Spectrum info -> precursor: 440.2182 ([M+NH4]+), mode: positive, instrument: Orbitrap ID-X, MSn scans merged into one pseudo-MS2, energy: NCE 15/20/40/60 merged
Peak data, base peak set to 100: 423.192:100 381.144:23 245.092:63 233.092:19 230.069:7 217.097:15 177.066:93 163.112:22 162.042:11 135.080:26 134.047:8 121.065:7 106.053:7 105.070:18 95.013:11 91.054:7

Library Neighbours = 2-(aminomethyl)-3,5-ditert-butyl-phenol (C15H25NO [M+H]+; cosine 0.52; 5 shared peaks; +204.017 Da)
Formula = C24H26N2O5
Fragments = 423.192 C24H27N2O5+; 381.144 C21H21N2O5+; 245.092 C13H13N2O3+; 233.092 C12H13N2O3+; 177.066 C9H9N2O2+; 163.112 C11H15O+; 135.080 C9H11O+; 105.070 C8H9+
Smiles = COc1ccc(NC(=O)c2ccco2)cc1NC(=O)COc1cc(C)ccc1C(C)C
Name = N-(3-{[(2-isopropyl-5-methylphenoxy)acetyl]amino}-4-methoxyphenyl)-2-furamide
